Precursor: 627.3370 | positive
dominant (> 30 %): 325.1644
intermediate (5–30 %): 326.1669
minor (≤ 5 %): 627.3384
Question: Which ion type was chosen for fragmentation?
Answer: [2M+Na]+
Question: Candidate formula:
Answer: C16H22N4O2
Question: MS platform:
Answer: Bruker timsTOF Pro 2
Question: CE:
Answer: stepped 20/40/60 eV
Question: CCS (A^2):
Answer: 250.3
